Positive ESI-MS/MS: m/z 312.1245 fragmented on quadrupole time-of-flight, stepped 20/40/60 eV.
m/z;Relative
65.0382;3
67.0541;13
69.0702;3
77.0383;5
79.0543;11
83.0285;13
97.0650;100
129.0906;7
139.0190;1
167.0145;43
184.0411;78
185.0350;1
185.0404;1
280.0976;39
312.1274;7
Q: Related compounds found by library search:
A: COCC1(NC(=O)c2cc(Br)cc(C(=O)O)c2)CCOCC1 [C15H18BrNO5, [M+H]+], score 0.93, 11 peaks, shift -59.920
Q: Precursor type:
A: [M+H]+
Q: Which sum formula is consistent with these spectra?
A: C15H18FNO5
Q: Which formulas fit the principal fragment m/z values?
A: 184.0411 C8H7FNO3+; 167.0145 C8H4FO3+; 97.0650 C6H9O+
Q: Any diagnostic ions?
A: 77.0383 = phenyl
Q: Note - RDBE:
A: 7
Q: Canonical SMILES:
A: COCC1(NC(=O)c2ccc(C(=O)O)cc2F)CCOCC1
Q: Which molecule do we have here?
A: 3-fluoro-4-{[4-(methoxymethyl)oxan-4-yl]carbamoyl}benzoic acid
